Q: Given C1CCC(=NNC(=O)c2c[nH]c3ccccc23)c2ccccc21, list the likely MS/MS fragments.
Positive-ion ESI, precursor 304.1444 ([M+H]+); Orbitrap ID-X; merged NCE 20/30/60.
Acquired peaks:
91.054 Th / 5
115.054 Th / 9
116.049 Th / 39
117.070 Th / 21
118.065 Th / 27
130.065 Th / 6
134.060 Th / 5
143.073 Th / 6
144.044 Th / 58
144.081 Th / 65
145.088 Th / 4
161.071 Th / 7
161.107 Th / 27
187.086 Th / 48
304.145 Th / 100
